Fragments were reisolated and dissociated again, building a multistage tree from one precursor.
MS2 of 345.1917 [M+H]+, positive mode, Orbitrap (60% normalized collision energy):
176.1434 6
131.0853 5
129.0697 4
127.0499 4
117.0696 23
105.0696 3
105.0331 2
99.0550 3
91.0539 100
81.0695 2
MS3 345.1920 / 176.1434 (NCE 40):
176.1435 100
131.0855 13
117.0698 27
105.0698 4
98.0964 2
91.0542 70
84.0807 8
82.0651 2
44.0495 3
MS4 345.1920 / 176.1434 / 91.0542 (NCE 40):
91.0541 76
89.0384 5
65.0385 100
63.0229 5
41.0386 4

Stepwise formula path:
C18H25N4O3+, minus C6H7N3O3 gives C12H18N+, minus C5H11N gives C7H7+
{"formula": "C18H24N4O3", "smiles": "O=C(NCCN1C(=O)CNC1=O)N1CCC(Cc2ccccc2)CC1"}
